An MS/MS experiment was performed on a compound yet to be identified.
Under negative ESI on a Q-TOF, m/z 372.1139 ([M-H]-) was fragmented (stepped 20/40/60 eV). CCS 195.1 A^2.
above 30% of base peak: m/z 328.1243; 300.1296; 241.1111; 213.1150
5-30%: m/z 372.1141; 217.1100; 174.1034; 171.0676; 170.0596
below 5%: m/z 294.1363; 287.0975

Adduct [M-H]- -> M = 372.1139 + 1.0073 = 373.1212 Da
Elemental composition C17H19N5O3S (+0.8 ppm, RDBE 11), picked from 103 formulas within 10 ppm.
Observed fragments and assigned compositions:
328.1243 C16H18N5OS-, loss of carbon dioxide (CO2)
300.1296 C15H18N5S-, loss of C2O3
217.1100 C11H13N4O-, loss of C6H5NO2S
213.1150 C12H13N4-, loss of C5H5NO3S
171.0676 C9H7N4-, loss of C8H11NO3S
Which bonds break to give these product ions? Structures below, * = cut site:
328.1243 *c1csc(CCNC(=O)c2cc(C)nc3c2cnn3C(C)C)n1
217.1100 *NC(=O)c1cc(C)nc2c1cnn2C(C)C
Confirmed: c1(CCNC(=O)c2cc(C)nc3c2cnn3C(C)C)nc(C(=O)O)cs1 (C17H19N5O3S).
